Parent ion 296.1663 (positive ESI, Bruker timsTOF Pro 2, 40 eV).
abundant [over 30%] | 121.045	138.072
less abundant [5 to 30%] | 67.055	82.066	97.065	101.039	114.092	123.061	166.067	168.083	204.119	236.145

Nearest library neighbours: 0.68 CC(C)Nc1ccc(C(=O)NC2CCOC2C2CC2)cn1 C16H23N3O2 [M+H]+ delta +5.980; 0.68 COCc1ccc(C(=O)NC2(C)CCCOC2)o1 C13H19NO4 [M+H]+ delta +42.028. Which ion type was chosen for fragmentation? [M+H]+. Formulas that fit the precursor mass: C16H22FNO3 (+2.2 ppm), C13H27Cl2N3 (+2.8 ppm), C11H23ClFN5O (+5.1 ppm), C19H21NO2 (+6.1 ppm), C9H25N7S2 (-7.7 ppm); 17 CHNOPSFCl formulas within 10 ppm. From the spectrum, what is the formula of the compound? C16H22FNO3. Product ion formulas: 204.119 C13H15FN+; 166.067 C9H9FNO+; 138.072 C8H9FN+; 123.061 C8H8F+; 121.045 C8H6F+. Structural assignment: COC1CCCC1NC(=O)C(C)(OC)c1ccccc1F.
